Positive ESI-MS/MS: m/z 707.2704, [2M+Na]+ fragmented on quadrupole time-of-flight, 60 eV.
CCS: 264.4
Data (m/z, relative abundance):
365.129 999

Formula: C19H22N2O2S
